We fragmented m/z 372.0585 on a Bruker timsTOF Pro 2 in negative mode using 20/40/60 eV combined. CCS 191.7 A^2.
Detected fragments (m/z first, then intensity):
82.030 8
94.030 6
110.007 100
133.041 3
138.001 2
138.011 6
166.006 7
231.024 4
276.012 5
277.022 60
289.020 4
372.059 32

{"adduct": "[M-H]-", "neutral_mass": "373.0652", "fragments": "289.020 C14H10ClN2OS-, 277.022 C13H10ClN2OS-, 231.024 C11H7N2O2S-, 166.006 C8H5ClNO-, 138.011 C7H5ClN-, 110.007 C5H4NS-, 94.030 C5H4NO-, 82.030 C4H4NO-", "formula": "C18H16ClN3O2S", "smiles": "Cc1cc(CSc2ncccc2C(=O)NCc2cccc(Cl)c2)no1"}
